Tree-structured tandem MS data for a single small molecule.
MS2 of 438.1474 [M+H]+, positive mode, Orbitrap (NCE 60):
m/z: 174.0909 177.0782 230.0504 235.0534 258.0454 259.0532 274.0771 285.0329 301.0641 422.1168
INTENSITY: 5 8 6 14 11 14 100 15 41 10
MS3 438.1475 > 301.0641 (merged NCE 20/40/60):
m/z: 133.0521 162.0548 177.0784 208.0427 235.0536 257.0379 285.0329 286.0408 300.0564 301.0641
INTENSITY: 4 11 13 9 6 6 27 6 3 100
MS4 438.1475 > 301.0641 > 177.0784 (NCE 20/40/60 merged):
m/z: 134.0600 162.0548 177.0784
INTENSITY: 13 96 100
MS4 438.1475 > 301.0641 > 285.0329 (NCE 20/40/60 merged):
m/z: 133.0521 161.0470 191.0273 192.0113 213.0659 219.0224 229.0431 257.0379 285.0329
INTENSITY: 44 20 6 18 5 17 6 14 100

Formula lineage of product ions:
C23H24N3O4S+ -(C8H11NO)-> C15H13N2O3S+ -(C5H2NOS)-> C10H11NO2+
C23H24N3O4S+ -(C8H11NO)-> C15H13N2O3S+ -(CH4)-> C14H9N2O3S+
1. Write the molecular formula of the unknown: C23H23N3O4S
2. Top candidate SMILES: CCOc1ccccc1NC(=O)Cc1csc2nc(-c3ccc(OC)c(OC)c3)cn12
3. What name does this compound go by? 2-[6-(3,4-DIMETHOXYPHENYL)IMIDAZO[2,1-B][1,3]THIAZOL-3-YL]-N-(2-ETHOXYPHENYL)ACETAMIDE
